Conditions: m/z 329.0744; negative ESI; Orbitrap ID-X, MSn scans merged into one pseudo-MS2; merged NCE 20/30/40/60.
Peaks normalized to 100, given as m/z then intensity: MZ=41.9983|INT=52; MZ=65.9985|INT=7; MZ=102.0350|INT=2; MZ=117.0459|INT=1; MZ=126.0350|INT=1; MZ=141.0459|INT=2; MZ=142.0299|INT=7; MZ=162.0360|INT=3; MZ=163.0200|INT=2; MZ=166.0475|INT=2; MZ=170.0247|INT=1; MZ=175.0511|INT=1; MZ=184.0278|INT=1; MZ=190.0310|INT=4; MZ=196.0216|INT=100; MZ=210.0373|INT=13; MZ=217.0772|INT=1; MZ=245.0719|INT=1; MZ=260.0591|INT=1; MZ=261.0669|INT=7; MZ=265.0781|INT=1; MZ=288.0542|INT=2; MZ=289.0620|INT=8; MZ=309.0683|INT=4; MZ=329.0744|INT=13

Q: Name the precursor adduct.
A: [M-H]-
Q: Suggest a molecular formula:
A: C17H12F2N2O3
Q: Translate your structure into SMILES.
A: FC1(F)C(=O)N(CC(=O)Nc2ccccc2)C(=O)c2ccccc21
